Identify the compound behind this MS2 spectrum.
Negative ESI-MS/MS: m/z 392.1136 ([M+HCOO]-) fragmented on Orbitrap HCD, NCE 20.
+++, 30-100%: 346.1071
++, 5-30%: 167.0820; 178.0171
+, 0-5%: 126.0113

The [M+HCOO]- assignment implies a neutral mass of 392.1136 - 44.9982 = 347.1154 Da.
We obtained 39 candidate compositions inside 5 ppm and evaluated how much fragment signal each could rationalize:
C11H15F2N7O4 +0.1 ppm, 100%
C16H18ClN5O2 +1.4 ppm, 100%
C15H18N5O3P +1.9 ppm, 100%
C11H19Cl2N9 +3.9 ppm, 100%
C14H14F5N5 -4.4 ppm, 100%
C11H19Cl2N9 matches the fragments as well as C16H18ClN5O2; still, the formula is C16H18ClN5O2 (+1.4 ppm, RDBE 10).
Diagnostic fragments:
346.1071 C16H17ClN5O2-, loss of formic acid from the adduct (CH2O2)
178.0171 C8H5ClN3-, loss of C9H14N2O4
167.0820 C8H11N2O2-, loss of C9H8ClN3O2
Annotation: NC(=O)C1(NC(=O)c2cnn(-c3ccc(Cl)cc3)n2)CCCCC1, C16H18ClN5O2
